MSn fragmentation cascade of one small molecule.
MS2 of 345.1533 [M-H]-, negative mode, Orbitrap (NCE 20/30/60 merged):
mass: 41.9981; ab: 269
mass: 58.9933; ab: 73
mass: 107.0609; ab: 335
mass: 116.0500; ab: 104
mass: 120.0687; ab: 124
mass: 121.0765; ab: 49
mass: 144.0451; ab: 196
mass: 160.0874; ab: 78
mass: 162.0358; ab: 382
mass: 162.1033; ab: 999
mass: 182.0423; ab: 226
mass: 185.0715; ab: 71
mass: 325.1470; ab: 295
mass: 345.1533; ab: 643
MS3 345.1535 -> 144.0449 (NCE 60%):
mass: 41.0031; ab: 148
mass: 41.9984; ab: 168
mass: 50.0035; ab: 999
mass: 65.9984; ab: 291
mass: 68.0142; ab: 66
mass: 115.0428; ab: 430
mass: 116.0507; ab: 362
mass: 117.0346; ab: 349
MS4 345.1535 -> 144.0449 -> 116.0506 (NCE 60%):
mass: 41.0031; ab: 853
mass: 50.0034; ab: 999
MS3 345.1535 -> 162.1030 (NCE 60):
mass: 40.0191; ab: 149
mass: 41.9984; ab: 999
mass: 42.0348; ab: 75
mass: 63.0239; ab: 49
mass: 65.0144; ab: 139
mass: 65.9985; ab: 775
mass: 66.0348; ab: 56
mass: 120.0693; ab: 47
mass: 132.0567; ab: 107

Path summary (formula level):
C18H19F2N4O- -(C9H13F2N3)-> C9H6NO- -(CO)-> C8H6N-
C18H19F2N4O- -(C9H7F2NO)-> C9H12N3-
What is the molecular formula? C18H20F2N4O
Structure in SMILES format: O=C(NC(c1ccccc1)C(F)F)N1CCn2nc(C3CC3)cc2C1
